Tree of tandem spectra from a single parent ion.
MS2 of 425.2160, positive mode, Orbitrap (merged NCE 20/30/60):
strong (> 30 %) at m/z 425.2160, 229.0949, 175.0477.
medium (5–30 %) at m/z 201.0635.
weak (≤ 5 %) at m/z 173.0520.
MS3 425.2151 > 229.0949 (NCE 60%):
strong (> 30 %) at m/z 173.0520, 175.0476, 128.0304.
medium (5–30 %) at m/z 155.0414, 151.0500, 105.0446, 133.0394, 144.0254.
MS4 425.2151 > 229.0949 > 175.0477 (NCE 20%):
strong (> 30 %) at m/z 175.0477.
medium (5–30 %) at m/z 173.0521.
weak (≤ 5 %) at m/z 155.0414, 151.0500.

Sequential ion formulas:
C21H28F3N4O2+ -(C10H16N2O2)-> C11H12F3N2+ -(C4H6)-> C7H6F3N2+
{"adduct": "[M+H]+", "formula": "C21H27F3N4O2", "smiles": "CC(=O)N1CCN(CC#CCOC2CCN(c3cccc(C(F)(F)F)n3)CC2)CC1"}
